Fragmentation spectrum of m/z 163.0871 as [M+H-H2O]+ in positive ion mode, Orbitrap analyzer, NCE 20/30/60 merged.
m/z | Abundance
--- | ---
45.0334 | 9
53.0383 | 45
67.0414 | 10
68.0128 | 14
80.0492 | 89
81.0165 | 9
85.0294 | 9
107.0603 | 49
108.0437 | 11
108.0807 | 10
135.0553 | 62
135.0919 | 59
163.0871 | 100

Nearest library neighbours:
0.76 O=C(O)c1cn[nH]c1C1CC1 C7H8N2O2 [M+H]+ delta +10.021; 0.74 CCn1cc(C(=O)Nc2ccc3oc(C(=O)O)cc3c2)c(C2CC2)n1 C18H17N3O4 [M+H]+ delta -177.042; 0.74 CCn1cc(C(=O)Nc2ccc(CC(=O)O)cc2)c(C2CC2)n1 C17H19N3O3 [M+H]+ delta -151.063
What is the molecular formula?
C9H12N2O2
Assigned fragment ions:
135.0919 C8H11N2+, 135.0553 C7H7N2O+, 80.0492 C5H6N+
Any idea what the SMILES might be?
CCn1cc(C(=O)O)c(C2CC2)n1
